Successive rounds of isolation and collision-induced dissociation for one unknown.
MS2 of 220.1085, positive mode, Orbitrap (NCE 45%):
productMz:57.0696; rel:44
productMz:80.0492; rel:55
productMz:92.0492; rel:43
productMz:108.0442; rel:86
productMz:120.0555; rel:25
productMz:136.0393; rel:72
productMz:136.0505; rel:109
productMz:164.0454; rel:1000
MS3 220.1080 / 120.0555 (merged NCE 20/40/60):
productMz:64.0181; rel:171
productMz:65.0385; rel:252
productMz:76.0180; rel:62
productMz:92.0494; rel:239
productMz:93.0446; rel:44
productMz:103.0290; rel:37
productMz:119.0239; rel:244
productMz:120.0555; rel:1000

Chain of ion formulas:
C11H14N3O2+, minus C5H8O2 gives C6H6N3+
In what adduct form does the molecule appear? [M+H]+
What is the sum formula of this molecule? C11H13N3O2
Structure, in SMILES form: CC(C)Cn1ncc2cc(C(=O)O)cnc21
